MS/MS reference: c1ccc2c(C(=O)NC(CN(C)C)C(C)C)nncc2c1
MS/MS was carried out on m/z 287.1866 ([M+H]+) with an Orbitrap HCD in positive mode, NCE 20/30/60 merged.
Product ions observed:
Dominant (>30%): 156.0554 [C9H6N3+], 242.1286 [C14H16N3O+], 287.1866 [C16H23N4O+] | Intermediate (5-30%): 58.0649 [C3H8N+], 69.0695 [C5H9+], 129.0446 [C8H5N2+], 131.0601 [C8H7N2+], 186.0660 [C10H8N3O+] | Minor (<5%): 45.0333, 157.1331 [C8H17N2O+], 171.0554 [C10H7N2O+], 174.0660 [C9H8N3O+]
